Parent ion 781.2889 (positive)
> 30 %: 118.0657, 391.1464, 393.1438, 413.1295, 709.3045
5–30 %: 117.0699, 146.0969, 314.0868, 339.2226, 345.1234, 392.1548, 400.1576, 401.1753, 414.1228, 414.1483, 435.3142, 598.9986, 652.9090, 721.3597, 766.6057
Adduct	[2M+H]+
Neutral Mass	390.1391
Formula	C20H20F2N2O4
Groups	urea, benzene ring
Smiles	c12ccccc1C(N(C)C(=O)NCc1cc3c(cc1OC(F)F)OCO3)CC2
Instrument	Bruker timsTOF Pro 2
Collision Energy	stepped 20/40/60 eV
Ccs	250.8
